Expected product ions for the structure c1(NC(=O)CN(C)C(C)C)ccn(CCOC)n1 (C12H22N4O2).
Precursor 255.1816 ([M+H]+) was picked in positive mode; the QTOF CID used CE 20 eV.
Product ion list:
intense (30-100%):
86.0972 [C5H12N+] 255.1822 [C12H23N4O2+]
moderate (5-30%):
142.0980 [C6H12N3O+] 182.0931 [C8H12N3O2+]
faint (0-5%):
154.0986 [C7H12N3O+] 213.1352 [C9H17N4O2+]
